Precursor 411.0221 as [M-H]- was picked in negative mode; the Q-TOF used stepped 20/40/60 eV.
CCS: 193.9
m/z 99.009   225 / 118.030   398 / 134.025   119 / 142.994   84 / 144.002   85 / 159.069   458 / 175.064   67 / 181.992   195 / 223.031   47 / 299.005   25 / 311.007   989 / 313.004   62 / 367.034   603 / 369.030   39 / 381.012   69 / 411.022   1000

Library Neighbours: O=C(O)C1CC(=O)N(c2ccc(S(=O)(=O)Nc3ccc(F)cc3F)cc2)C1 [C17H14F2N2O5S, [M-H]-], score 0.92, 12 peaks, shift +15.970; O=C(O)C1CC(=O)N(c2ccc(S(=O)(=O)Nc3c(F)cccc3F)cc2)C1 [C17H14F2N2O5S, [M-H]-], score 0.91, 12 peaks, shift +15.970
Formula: C17H14ClFN2O5S
Fragments: 367.034 C16H13ClFN2O3S-; 311.007 C13H9ClFN2O2S-; 118.030 C7H4NO-
Neutral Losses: CO2 (carbon dioxide) to 367.034
Groups: carboxylic acid, lactam, aniline nitrogen, sulfonamide, benzene ring, aryl fluoride, aryl chloride
Smiles: O=C(O)C1CC(=O)N(c2ccc(S(=O)(=O)Nc3cccc(Cl)c3F)cc2)C1
